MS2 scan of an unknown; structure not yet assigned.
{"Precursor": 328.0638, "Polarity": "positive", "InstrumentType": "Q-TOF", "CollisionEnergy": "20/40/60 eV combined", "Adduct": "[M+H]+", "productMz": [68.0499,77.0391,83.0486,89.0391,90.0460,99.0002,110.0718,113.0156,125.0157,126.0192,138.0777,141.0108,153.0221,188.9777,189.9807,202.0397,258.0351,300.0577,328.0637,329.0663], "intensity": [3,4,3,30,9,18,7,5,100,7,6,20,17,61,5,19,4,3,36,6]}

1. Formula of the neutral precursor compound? C12H14ClN5O2S
2. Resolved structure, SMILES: C1(c2nn[nH]n2)CCN(S(=O)(=O)c2ccc(C)cc2Cl)C1
